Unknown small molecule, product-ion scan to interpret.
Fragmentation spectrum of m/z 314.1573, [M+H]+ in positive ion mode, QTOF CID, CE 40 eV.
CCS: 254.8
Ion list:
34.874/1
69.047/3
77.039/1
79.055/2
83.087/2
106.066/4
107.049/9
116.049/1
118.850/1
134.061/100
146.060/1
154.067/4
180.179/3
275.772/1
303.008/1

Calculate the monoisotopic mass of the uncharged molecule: 313.1489
Precursor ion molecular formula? C16H22F2NO3+
What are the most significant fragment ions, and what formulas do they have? 107.049 C7H7O+
Write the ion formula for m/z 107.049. C7H7O+
Identify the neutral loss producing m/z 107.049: C9H15F2NO2
Neutral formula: C16H21F2NO3
Unsaturation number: 6
Contained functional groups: amide, benzene ring
Any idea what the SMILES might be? Cc1cccc(OC(F)F)c1NC(=O)COC1CCCCC1
